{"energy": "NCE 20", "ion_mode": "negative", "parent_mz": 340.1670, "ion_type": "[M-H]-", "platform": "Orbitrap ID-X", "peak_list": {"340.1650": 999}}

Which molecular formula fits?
C19H23N3O3
